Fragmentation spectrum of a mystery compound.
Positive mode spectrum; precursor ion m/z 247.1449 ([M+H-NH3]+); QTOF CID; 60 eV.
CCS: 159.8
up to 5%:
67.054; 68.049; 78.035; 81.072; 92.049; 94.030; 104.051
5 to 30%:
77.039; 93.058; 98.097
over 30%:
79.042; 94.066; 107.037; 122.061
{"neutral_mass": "263.1634", "formula": "C14H21N3O2", "rdbe": "6", "groups": "amide", "smiles": "O=C(N)C1(NC(=O)c2cc[nH]c2CC)CCCCC1", "name": "N-(1-carbamoylcyclohexyl)-2-ethyl-1H-pyrrole-3-carboxamide"}
